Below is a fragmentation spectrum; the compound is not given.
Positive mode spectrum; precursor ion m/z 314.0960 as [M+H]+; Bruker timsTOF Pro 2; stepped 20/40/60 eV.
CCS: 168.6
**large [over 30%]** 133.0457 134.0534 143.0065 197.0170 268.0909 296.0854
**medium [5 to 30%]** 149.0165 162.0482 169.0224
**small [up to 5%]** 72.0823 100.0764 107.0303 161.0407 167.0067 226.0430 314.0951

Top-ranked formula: C15H17ClFNO3
Can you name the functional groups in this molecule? carboxylic acid; amide; benzene ring; aryl fluoride; aryl chloride
Proposed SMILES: c1(Cl)cccc(F)c1C1CC1C(=O)NCC(C)(C)C(=O)O
